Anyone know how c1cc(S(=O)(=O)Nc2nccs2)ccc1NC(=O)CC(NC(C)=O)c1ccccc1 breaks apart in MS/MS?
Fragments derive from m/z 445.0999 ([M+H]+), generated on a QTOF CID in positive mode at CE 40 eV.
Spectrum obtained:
| ProductMz | intensity |
| :-: | :-: |
| 79.0545 | 26 |
| 92.0494 | 102 |
| 100.0091 | 43 |
| 101.0169 | 37 |
| 103.0547 | 86 |
| 105.0701 | 101 |
| 106.0655 | 999 |
| 108.0449 | 122 |
| 131.0497 | 838 |
| 146.0605 | 46 |
| 148.0764 | 525 |
| 156.0119 | 427 |
| 181.0895 | 24 |
| 190.0437 | 48 |
| 190.0870 | 42 |
| 222.0934 | 63 |
| 224.1087 | 61 |
| 256.0208 | 70 |
| 282.0012 | 32 |
| 344.0496 | 36 |
